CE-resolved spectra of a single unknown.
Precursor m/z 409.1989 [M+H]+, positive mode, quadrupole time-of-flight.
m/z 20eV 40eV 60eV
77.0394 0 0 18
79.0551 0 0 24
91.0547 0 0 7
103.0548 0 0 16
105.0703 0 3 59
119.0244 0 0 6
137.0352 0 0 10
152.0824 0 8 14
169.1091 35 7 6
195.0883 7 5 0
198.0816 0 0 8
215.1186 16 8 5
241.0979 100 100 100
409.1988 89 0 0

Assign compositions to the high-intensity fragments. 241.0979 C14H13N2O2+; 215.1186 C13H15N2O+; 169.1091 C7H13N4O+; 152.0824 C7H10N3O+; 105.0703 C8H9+; 103.0548 C8H7+; 79.0551 C6H7+; 77.0394 C6H5+. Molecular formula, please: C21H24N6O3. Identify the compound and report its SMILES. Cc1ccc(Oc2ccc(NC(=O)N3CCC(c4nc(=O)[nH][nH]4)CC3)cn2)cc1C.
